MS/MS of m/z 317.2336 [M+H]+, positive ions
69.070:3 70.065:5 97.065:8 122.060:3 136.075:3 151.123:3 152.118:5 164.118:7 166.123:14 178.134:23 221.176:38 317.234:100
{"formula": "C18H28N4O", "rdbe": "7", "smiles": "Cc1cc(N2CCN(C(=O)C3CC3(C)C)CC2)nc(C(C)C)n1", "instrument": "Orbitrap ID-X", "collision_energy": "NCE 20/45/60 merged"}
